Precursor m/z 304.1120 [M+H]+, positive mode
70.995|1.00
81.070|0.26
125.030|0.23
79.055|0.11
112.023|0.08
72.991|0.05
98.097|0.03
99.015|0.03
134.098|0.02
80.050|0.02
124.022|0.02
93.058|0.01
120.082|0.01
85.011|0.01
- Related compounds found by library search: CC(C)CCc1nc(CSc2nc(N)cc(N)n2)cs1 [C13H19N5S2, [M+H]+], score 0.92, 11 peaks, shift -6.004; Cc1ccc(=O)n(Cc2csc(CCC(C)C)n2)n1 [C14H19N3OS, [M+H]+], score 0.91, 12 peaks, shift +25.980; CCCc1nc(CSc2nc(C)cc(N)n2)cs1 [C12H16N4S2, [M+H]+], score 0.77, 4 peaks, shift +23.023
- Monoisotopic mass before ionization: 303.1041
- Molecular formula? C15H17N3O2S
- For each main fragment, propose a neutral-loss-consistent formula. 125.030 C6H7NS+, 112.023 C5H6NS+
- IHD? 9
- Identify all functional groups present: pyridine; thiazole
- Structure, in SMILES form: CC(C)CCc1nc(Cn2c(=O)oc3cccnc32)cs1
- Which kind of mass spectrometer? Bruker timsTOF Pro 2
- Collision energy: 60 eV
- CCS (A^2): 169.1
